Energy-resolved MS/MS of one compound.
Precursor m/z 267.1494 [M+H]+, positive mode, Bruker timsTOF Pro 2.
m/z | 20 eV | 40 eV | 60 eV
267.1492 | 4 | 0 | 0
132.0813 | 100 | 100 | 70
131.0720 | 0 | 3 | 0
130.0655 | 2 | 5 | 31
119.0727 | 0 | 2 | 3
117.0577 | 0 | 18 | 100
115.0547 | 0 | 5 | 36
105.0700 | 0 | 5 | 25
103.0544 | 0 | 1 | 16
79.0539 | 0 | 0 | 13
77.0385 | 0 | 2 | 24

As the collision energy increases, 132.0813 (C9H10N+) gives way to 117.0577 (C8H7N+) as the dominant ion.
Q: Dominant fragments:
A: 132.0813 C9H10N+, 130.0655 C9H8N+, 117.0577 C8H7N+, 115.0547 C9H7+, 105.0700 C8H9+, 103.0544 C8H7+, 79.0539 C6H7+, 77.0385 C6H5+
Q: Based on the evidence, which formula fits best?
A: C17H18N2O
Q: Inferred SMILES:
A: Cc1ccc(NC(=O)CN2CCc3ccccc32)cc1
Q: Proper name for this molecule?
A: 2-(2,3-dihydro-1H-indol-1-yl)-N-(4-methylphenyl)acetamide
